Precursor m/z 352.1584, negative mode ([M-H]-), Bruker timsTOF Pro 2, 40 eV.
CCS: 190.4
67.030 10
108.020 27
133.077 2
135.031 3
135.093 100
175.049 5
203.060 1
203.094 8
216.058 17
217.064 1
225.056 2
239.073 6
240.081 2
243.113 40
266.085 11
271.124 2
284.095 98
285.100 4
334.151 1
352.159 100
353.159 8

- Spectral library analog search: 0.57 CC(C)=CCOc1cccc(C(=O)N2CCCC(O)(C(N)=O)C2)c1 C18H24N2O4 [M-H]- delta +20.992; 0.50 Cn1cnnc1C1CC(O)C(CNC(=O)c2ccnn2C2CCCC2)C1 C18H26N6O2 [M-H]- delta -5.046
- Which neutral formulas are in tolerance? C19H20FN5O (+1.4 ppm), C15H25F2NO6 (+1.9 ppm), C19H23N5S (-4.9 ppm), C18H24FNO5 (+5.2 ppm), C12H25FN5O4P (+8.1 ppm); 44 CHNOPSFCl formulas within 10 ppm
- Assigned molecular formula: C19H20FN5O
- Connectivity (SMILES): O=C(Nc1ccnn1Cc1ccc(F)cc1)c1ccn(C2CCCC2)n1
